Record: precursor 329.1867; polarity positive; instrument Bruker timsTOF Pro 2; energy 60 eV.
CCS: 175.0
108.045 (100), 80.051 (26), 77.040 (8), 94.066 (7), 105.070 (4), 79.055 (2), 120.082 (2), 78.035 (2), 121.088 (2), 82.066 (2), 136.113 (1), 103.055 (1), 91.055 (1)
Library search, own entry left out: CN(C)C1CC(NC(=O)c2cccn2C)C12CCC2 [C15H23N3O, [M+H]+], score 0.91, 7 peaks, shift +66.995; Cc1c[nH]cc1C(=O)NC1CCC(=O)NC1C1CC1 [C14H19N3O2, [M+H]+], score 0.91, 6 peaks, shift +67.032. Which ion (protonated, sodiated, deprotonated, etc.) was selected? [M+H]+. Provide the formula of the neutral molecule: C19H24N2O3. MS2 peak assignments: 108.045 C6H6NO+, 105.070 C8H9+, 94.066 C6H8N+, 80.051 C5H6N+, 77.040 C6H5+. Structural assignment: Cn1cccc1C(=O)N1CC(COc2ccccc2)OC(C)(C)C1.
